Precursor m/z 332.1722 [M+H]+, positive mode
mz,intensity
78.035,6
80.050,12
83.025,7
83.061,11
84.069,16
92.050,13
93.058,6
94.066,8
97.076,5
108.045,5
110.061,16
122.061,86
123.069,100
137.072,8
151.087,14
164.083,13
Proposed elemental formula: C16H21N5O3. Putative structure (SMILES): COc1ccnc(CN2CCC(NC(C)=O)(c3nc(C)no3)C2)c1. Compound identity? N-{1-[(4-methoxypyridin-2-yl)methyl]-3-(3-methyl-1,2,4-oxadiazol-5-yl)pyrrolidin-3-yl}acetamide. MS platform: Bruker timsTOF Pro 2. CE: 60 eV. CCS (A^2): 178.2.
